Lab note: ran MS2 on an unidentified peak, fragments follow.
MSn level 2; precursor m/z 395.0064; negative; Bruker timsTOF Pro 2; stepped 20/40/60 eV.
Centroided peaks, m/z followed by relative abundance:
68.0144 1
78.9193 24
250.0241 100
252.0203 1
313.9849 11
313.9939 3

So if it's [M-H]-, the molecule itself is 395.0064 + 1.0073 = 396.0137 Da.
Elemental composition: C16H17BrN2O3S, -1.6 ppm, RDBE 9.
Assigned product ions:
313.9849 C12H13BrNO2S-, loss of C4H3NO
250.0241 C12H13BrN-, loss of C4H3NO3S
78.9193 Br-, loss of C16H16N2O3S; bromide
The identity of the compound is C1CCCC2C1c1cc(Br)ccc1N2S(=O)(=O)Cc1ccon1, formula C16H17BrN2O3S.
